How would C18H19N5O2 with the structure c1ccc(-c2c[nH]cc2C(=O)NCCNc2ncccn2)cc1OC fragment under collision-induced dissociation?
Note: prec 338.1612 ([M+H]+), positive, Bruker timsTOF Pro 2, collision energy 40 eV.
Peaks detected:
INTENSE, above 30% of base peak: 200.071
MODERATE, 5-30%: 122.072 172.076 185.048
FAINT, below 5%: 139.098 145.065 157.053
CCS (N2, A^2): 182.9
